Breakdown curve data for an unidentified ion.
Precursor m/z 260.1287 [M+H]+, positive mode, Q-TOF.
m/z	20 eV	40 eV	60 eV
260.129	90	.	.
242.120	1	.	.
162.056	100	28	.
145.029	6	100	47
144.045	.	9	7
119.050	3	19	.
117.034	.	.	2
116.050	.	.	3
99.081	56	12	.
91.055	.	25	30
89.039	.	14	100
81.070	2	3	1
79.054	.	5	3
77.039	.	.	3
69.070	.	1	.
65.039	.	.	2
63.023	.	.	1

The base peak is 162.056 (C9H8NO2+) when the collision energy is low and 89.039 (C7H5+) when it is high.
FRAGMENTS: 162.056 C9H8NO2+; 145.029 C9H5O2+; 119.050 C8H7O+; 99.081 C6H11O+; 91.055 C7H7+; 89.039 C7H5+
FORMULA: C15H17NO3
SMILES: CC1(NC(=O)c2cc3ccccc3o2)CCCOC1
